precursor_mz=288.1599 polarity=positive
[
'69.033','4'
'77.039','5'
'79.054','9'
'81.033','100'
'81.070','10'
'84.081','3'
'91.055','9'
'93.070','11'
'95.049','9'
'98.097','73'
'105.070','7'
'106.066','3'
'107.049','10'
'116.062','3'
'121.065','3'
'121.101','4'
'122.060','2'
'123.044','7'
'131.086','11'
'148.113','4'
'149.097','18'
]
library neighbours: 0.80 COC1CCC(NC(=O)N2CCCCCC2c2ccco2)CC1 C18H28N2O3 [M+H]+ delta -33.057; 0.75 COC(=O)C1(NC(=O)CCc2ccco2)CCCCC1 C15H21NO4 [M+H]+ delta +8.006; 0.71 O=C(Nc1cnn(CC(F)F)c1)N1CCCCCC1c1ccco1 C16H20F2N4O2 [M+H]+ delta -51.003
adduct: [M+H]+
formula: C17H21NO3
precursor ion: C17H22NO3+
smiles: CC1CCN(C(=O)CCc2ccco2)C(c2ccco2)C1
instrument: Bruker timsTOF Pro 2
collision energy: 40 eV
ccs: 165.3
